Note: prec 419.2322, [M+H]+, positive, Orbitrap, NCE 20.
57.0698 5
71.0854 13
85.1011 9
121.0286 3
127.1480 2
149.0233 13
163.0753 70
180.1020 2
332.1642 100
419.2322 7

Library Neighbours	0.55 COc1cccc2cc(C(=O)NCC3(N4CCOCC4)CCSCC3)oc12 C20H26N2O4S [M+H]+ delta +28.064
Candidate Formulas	C22H34F3O2P (+0.2 ppm), C16H28F2N8O3 (-0.8 ppm), C26H30N2O3 (-1.7 ppm), C16H31ClF4N6 (+3.4 ppm); 43 CHNOPSFCl formulas within 5 ppm
Formula	C26H30N2O3
Fragments	332.1642 C22H22NO2+; 163.0753 C10H11O2+; 57.0698 C4H9+
Rdbe	13
Smiles	CC(C)Oc1ccc(C(=O)NCC(c2cccc3ccccc23)N2CCOCC2)cc1
